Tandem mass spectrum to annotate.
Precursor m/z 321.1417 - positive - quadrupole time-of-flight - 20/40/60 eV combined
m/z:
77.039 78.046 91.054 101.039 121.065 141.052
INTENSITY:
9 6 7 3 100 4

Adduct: [M+H]+
Neutral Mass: 320.1336
Fragments: 141.052 C8H7F2+, 121.065 C8H9O+, 91.054 C7H7+, 78.046 C6H6+, 77.039 C6H5+
Diagnostic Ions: 121.065 = methoxybenzyl, 91.054 = benzyl/tropylium, 77.039 = phenyl
Formula: C17H18F2N2O2
Smiles: COc1ccc(CNC(=O)NC(C)c2ccc(F)cc2F)cc1
